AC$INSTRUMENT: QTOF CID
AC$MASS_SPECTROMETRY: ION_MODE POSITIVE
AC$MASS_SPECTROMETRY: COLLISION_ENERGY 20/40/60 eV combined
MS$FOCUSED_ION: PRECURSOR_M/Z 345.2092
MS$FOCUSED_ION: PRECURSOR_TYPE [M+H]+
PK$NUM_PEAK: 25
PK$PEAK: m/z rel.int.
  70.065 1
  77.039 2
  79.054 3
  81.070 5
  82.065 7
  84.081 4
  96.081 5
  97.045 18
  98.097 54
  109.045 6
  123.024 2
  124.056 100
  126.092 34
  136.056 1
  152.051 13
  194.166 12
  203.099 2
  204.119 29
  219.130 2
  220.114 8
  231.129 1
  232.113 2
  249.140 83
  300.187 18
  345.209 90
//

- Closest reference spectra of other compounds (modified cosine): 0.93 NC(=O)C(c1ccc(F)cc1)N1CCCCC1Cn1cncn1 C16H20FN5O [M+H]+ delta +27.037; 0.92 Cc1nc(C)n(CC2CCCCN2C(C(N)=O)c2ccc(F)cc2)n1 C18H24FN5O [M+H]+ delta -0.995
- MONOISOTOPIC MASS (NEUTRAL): 344.2012
- Possible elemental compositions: C19H25FN4O (+2.0 ppm), C17H30FN2O2P (-2.8 ppm), C9H23F3N10O (+3.1 ppm), C13H30ClFN4O3 (+8.4 ppm), C19H30F2OS (+9.8 ppm); 33 CHNOPSFCl formulas within 10 ppm
- What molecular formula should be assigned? C19H25FN4O
- Which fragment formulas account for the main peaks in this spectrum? 300.187 C18H23FN3+, 249.140 C14H18FN2O+, 204.119 C13H15FN+, 152.051 C8H7FNO+, 126.092 C7H12NO+, 124.056 C7H7FN+, 98.097 C6H12N+, 97.045 C6H6F+
- Which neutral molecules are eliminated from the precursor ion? CH3NO (formamide (or NH3 + CO)) to 300.187
- Report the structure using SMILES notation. Cc1cc(C)n(CC2CCCCN2C(C(N)=O)c2ccc(F)cc2)n1
